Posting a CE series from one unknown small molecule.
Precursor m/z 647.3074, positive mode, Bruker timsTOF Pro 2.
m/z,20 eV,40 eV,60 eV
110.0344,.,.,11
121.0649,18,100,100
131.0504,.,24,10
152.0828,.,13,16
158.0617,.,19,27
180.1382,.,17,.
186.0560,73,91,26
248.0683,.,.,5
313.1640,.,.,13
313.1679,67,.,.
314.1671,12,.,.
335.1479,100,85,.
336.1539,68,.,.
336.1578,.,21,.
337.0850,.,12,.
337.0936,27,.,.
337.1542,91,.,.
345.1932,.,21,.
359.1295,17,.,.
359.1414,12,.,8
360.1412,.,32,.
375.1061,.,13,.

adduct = [2M+Na]+
formula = C17H20N4O2
name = 1-[(1-benzofuran-2-yl)methyl]-1-methyl-3-[1-(propan-2-yl)-1H-pyrazol-4-yl]urea
smiles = CC(C)n1cc(NC(=O)N(C)Cc2cc3ccccc3o2)cn1
